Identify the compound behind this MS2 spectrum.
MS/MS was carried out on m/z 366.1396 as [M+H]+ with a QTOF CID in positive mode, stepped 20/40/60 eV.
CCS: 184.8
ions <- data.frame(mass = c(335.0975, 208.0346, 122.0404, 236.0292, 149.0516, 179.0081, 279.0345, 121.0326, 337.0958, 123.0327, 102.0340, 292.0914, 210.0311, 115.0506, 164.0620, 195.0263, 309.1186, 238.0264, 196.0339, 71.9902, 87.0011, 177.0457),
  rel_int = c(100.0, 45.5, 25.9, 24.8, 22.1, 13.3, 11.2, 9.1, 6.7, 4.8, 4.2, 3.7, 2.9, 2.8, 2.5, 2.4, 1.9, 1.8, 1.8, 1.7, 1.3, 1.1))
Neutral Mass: 365.1322
Precursor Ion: C16H21FN5O2S+
Fragments: 335.0975 C15H16FN4O2S+; 292.0914 C14H15FN3OS+; 279.0345 C11H8FN4O2S+; 236.0292 C10H7FN3OS+; 208.0346 C9H7FN3S+; 179.0081 C8H4FN2S+
Neutral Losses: CH5N (methylamine) to 335.0975
Formula: C16H20FN5O2S
Rdbe: 9
Groups: amide; urea; thioether; benzene ring; aryl fluoride
Smiles: CNC(=O)NC(=O)CSc1nnc(-c2ccccc2F)n1CC(C)C
Name: 1-(2-{[5-(2-fluorophenyl)-4-(2-methylpropyl)-4H-1,2,4-triazol-3-yl]sulfanyl}acetyl)-3-methylurea
